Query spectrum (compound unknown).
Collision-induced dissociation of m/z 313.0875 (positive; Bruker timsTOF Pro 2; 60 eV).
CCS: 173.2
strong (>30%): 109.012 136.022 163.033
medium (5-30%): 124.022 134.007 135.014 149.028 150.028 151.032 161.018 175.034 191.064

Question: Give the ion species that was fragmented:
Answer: [M+H]+
Question: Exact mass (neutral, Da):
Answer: 312.0793
Question: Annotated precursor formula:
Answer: C14H13N6OS+
Question: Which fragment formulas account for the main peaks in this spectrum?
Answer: 191.064 C10H11N2S+; 175.034 C9H7N2S+; 163.033 C8H7N2S+; 161.018 C8H5N2S+; 151.032 C7H7N2S+; 136.022 C7H6NS+; 135.014 C7H5NS+; 134.007 C7H4NS+
Question: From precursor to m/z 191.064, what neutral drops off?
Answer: C4H2N4O
Question: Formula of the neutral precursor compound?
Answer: C14H12N6OS
Question: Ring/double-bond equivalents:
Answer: 12
Question: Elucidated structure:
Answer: CCN(C(=O)Cn1cnc(C#N)n1)c1nc2ccccc2s1
